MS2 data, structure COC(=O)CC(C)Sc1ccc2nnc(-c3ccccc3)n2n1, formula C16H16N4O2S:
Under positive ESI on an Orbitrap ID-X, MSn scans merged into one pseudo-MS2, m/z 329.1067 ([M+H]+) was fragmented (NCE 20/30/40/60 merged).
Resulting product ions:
41.038/15(C3H5+) 44.979/17 58.995/8(C2H3S+) 73.010/89(C3H5S+) 91.021/5(C3H7OS+) 101.005/53(C4H5OS+) 119.016/5(C4H7O2S+) 133.031/100(C5H9O2S+) 197.082/2(C11H9N4+) 329.107/17(C16H17N4O2S+)
